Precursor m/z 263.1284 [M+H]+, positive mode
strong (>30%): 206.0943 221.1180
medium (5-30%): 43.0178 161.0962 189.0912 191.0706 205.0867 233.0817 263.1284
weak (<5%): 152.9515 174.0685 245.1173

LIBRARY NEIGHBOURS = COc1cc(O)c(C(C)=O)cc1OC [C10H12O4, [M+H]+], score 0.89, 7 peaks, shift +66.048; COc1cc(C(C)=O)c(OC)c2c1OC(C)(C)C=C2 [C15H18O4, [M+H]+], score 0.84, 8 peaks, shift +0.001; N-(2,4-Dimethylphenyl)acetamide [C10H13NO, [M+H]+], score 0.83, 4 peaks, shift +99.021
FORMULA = C15H18O4
NP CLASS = Terpenoids > Sesquiterpenoids > Eudesmane sesquiterpenoids
SMILES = C=C1C(=O)OC2CC(C)C3=CC(=O)C(O)C3(C)CC12
NAME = 1-Dehydroperuvinine
INSTRUMENT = Orbitrap ID-X
COLLISION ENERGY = NCE 30
